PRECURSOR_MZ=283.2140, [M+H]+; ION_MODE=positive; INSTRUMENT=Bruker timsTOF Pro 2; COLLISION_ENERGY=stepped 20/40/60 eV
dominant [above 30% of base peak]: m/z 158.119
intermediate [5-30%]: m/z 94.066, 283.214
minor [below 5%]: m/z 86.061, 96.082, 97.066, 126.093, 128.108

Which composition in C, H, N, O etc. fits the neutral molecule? C14H26N4O2. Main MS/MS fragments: 158.119 C8H16NO2+; 94.066 C6H8N+. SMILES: CCCn1c(C)nnc1CN1CC(OC)CC1COC.
